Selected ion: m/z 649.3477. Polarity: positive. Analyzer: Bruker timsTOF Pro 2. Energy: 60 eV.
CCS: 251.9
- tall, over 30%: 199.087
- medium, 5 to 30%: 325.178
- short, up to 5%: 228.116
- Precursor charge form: [2M+H]+
- What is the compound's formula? C17H20N6O
- Which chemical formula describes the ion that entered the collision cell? C34H41N12O2+
- Peak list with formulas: 325.178 C17H21N6O+, 199.087 C12H11N2O+
- Structure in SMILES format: Cc1cc(C)n(-c2ccc(C(=O)NCc3nnc(C)n3C)cc2)n1
